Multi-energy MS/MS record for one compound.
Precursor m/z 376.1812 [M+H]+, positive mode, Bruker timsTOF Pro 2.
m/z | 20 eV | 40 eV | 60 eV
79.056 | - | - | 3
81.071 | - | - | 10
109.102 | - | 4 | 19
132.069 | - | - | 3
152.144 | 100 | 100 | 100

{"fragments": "152.144 C10H18N+, 109.102 C8H13+, 81.071 C6H9+", "formula": "C18H25N5O2S", "smiles": "CS(=O)(=O)c1ccc(-n2nnnc2CN2CCC3(CCCCC3)C2)cc1"}
